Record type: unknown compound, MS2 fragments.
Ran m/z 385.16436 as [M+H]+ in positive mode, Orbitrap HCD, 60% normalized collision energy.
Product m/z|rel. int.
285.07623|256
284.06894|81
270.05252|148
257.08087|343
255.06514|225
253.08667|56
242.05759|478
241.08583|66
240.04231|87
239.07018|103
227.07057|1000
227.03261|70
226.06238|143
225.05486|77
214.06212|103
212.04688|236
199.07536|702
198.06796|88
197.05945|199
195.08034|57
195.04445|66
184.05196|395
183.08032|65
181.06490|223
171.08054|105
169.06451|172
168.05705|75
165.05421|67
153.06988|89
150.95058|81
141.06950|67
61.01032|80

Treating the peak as [M+H]+ leaves a neutral of 385.16436 - 1.0073 = 384.1571 Da.
5 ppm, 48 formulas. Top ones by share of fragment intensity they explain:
C20H26F2O3S 0.0 ppm, 66%
C12H22F2N6O6 +0.5 ppm, 64%
C22H24O6 -0.5 ppm, 96%
C22H24O6 was retained as the molecular formula: -0.5 ppm, RDBE 11, best fragment agreement.
Peak-by-peak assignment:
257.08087 C15H13O4+, loss of C7H12O2
242.05759 C14H10O4+, loss of C8H15O2
227.07057 C14H11O3+, loss of C8H14O3
199.07536 C13H11O2+, loss of C9H14O4
184.05196 C12H8O2+, loss of C10H17O4
Typical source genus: Schisandra
Identity: Schizandrin C, C22H24O6, structure C1(C)Cc2cc3c(c(OC)c2-c2c(cc4c(c2OC)OCO4)CC1C)OCO3.
